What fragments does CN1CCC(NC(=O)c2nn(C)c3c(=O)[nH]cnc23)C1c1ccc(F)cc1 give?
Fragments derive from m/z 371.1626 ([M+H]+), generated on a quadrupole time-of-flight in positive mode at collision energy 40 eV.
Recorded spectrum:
177.0413; 100 C7H5N4O2+
178.1032; 49 C11H13FN+
135.0610; 8 C9H8F+
176.0873; 4 C11H11FN+
147.0610; 4 C10H8F+
208.0838; 3 C8H10N5O2+
164.0872; 3 C10H11FN+
328.1194; 2 C16H15FN5O2+
190.0732; 2
CCS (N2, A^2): 191.1
